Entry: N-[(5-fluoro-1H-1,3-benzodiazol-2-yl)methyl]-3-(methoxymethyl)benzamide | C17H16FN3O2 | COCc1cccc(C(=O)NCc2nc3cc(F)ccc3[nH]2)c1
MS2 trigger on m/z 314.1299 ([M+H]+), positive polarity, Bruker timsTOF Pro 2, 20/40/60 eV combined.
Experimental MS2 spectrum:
#,m/z (Th),intensity
1,149.060,100
2,89.039,58
3,314.131,29
4,121.065,17
5,91.054,10
6,119.050,7
7,77.039,5
8,122.040,3
Collision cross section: 180.1
